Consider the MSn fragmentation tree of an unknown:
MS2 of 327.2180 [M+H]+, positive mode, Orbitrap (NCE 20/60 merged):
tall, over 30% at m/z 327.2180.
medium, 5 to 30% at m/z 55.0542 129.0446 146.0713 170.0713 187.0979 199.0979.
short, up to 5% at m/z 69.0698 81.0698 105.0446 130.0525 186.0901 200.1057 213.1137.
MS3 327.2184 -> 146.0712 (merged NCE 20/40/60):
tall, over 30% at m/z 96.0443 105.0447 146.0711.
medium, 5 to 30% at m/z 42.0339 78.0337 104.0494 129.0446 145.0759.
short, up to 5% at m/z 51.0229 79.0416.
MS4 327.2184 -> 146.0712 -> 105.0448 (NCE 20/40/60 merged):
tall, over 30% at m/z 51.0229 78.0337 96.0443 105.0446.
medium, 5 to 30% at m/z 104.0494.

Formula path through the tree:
C19H27N4O+ -(C11H19NO)-> C8H8N3+ -(C2H3N)-> C6H5N2+
formula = C19H26N4O
smiles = Cc1nc(NCCC2CC(C)OC(C)C2)cc(-c2ccccn2)n1
